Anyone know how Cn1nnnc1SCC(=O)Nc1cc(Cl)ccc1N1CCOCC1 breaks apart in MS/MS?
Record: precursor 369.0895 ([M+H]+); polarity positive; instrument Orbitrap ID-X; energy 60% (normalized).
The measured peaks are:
big peaks:
152.013,153.021 [C7H6ClN2+],166.029,178.029
mid-size peaks:
46.995 [CH3S+],164.040,165.021 [C8H6ClN2+],167.037 [C8H8ClN2+],179.037 [C9H8ClN2+],180.045,192.034,192.044,197.047 [C9H10ClN2O+],198.001,211.063 [C10H12ClN2O+],222.056
